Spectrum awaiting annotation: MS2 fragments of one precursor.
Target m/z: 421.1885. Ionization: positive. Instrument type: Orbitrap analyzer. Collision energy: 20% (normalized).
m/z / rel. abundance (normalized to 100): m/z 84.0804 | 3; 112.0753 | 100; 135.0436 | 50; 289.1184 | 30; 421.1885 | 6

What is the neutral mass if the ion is [M+H]+? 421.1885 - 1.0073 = 420.1812 Da.
5 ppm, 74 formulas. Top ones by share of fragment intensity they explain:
C21H29N2O5P -0.4 ppm, 100%
C20H25FN4O5 +0.8 ppm, 100%
C22H29ClN2O4 -0.9 ppm, 100%
C23H24N4O4 +3.5 ppm, 100%
Fragment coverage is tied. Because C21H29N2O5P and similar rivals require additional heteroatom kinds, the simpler C23H24N4O4 is chosen (+3.5 ppm; RDBE 14).
Interpreting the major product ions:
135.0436 C8H7O2+, loss of C15H18N4O2; methylenedioxybenzyl or methoxybenzoyl
112.0753 C6H10NO+, loss of C17H15N3O3
Answer: N-[(2H-1,3-BENZODIOXOL-5-YL)METHYL]-1-[3-(2-METHYLPHENYL)-1,2,4-OXADIAZOL-5-YL]PIPERIDINE-4-CARBOXAMIDE; C23H24N4O4; Cc1ccccc1-c1noc(N2CCC(C(=O)NCc3ccc4c(c3)OCO4)CC2)n1
Remember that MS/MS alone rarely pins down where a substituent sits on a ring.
